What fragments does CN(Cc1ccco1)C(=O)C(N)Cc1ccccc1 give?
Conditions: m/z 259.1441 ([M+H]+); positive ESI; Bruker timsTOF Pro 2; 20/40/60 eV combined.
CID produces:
>30%: [81.034 [C5H5O+]	200.107 [C13H14NO+]]
5-30%: [77.039 [C6H5+]	91.055 [C7H7+]	96.045 [C5H6NO+]	97.052 [C5H7NO+]	103.055 [C8H7+]	105.070 [C8H9+]	120.081 [C8H10N+]	134.097 [C9H12N+]	259.145 [C15H19N2O2+]]
<5%: [78.034 [C5H4N+]	79.055 [C6H7+]	98.060 [C5H8NO+]	112.076 [C6H10NO+]	117.069 [C9H9+]	162.092 [C10H12NO+]]
